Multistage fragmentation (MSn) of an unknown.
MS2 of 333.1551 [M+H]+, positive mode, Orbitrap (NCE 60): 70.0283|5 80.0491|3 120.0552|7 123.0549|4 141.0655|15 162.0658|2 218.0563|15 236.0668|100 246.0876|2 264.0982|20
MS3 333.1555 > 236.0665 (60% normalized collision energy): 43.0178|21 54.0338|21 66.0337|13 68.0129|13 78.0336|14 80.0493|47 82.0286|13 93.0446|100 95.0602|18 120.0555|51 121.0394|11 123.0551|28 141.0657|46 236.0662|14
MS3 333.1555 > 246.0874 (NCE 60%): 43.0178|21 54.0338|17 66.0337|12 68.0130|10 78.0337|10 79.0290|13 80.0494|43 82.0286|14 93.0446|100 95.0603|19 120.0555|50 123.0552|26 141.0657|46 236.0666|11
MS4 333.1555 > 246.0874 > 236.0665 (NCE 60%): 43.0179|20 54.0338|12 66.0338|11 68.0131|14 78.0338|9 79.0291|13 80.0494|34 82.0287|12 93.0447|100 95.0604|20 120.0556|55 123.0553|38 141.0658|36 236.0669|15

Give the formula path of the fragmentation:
C16H21N4O4+ -(C4H9NO)-> C12H12N3O3+
FORMULA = C16H20N4O4
SMILES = CCOC(=O)c1c(C)nc2cc(C(=O)N3CCOCC3)nn2c1C
NAME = ethyl 5,7-dimethyl-2-(4-morpholinylcarbonyl)pyrazolo[1,5-a]pyrimidine-6-carboxylate
